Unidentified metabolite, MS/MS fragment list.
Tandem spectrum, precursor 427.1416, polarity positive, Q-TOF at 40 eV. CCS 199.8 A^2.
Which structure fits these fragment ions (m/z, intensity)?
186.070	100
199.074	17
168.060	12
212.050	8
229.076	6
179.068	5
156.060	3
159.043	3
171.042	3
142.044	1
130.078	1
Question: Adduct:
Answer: [M+H]+
Question: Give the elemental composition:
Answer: C19H21F3N4O2S
Question: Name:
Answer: 1-[5-(oxan-4-yl)-1,3,4-thiadiazol-2-yl]-3-{1-[3-(trifluoromethyl)phenyl]cyclobutyl}urea
Question: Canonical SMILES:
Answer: O=C(Nc1nnc(C2CCOCC2)s1)NC1(c2cccc(C(F)(F)F)c2)CCC1
